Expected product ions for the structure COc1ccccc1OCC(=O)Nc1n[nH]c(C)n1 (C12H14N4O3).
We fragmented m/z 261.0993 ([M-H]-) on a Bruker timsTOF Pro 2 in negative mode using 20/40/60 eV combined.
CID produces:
mz,intensity
107.0368,8
108.0217,100
123.0298,14
123.0446,25
137.0465,50
188.0697,8
203.0936,32
261.0990,40
